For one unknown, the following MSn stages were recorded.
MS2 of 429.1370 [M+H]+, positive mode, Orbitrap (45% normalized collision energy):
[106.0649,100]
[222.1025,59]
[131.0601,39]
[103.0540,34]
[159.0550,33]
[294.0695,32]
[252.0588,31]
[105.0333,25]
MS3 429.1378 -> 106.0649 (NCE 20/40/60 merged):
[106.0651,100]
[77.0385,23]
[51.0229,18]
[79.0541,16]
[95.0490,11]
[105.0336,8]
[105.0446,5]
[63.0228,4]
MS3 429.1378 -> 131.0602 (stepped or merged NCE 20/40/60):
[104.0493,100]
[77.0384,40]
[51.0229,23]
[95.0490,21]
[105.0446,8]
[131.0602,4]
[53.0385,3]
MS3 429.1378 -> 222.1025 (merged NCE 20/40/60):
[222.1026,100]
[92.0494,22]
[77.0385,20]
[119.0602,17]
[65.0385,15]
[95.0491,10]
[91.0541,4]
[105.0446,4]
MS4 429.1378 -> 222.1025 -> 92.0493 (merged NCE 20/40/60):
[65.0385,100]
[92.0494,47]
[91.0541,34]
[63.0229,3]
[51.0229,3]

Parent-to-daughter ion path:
C24H21N4O2S+ -(C17H13N3O2S)-> C7H8N+
C24H21N4O2S+ -(C10H9NO2S)-> C14H12N3+ -(C8H6N2)-> C6H6N+
Question: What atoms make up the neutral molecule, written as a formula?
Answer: C24H20N4O2S
Question: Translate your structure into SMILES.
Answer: c1cccc(-c2nnc(SCC(=O)c3ccc(NC(C)=O)cc3)n2-c2ccccc2)c1
